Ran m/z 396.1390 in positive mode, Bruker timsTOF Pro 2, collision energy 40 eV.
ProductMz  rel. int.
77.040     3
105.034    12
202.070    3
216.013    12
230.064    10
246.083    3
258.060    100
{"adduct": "[M+H]+", "formula": "C21H21N3O3S", "smiles": "CCCC(NC(=O)c1ccccc1)c1nc(-c2ccc(O)c(C(N)=O)c2)cs1"}
